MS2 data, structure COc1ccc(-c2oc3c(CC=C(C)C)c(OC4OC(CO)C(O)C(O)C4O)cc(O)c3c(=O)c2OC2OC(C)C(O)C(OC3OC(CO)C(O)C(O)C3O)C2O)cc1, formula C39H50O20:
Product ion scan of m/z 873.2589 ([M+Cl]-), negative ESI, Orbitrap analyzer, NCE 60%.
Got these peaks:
297.039|145
309.040|154
323.091|138
351.086|200
352.094|999
367.118|364 [C21H19O6-]
